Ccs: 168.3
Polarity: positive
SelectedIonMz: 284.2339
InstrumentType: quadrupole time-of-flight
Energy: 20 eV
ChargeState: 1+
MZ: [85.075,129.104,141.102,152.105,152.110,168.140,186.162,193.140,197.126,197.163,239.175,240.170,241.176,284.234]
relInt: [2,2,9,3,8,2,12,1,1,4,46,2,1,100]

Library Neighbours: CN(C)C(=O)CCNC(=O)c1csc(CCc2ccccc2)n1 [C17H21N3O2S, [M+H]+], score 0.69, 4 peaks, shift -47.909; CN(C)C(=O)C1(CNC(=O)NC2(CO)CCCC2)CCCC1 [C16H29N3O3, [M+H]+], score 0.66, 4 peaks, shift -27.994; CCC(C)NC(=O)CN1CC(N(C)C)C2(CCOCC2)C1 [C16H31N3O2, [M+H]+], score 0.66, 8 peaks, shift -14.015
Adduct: [M+H]+
Neutral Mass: 283.2260
Candidate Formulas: C15H29N3O2 (+2.3 ppm), C8H26FN9O (+7.7 ppm)
Formula: C15H29N3O2
Fragments: 239.175 C13H23N2O2+, 197.163 C11H21N2O+, 186.162 C9H20N3O+, 141.102 C7H13N2O+
Smiles: CCCNC(=O)CN1CC(N(C)C)C2(CCOCC2)C1
